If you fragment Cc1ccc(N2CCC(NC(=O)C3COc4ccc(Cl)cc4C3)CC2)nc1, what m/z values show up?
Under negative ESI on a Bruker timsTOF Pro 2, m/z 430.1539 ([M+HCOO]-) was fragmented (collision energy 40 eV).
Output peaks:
167.0268 1.00 (C9H8ClO-); 181.0063 0.09 (C9H6ClO2-); 354.1393 0.03 (C20H21ClN3O-); 384.1488 0.16 (C21H23ClN3O2-)
Collision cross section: 289.0
